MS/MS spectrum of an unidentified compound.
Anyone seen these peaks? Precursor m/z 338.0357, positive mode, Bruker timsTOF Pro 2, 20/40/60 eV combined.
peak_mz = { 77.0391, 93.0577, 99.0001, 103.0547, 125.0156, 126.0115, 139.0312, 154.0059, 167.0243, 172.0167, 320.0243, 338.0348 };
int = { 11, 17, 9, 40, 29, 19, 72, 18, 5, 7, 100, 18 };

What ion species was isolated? [M+H]+. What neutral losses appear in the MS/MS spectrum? H2O (water) to 320.0243. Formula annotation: C16H13Cl2NO3. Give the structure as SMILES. O=C(CCc1cccc(Cl)c1)Nc1ccc(Cl)c(C(=O)O)c1.
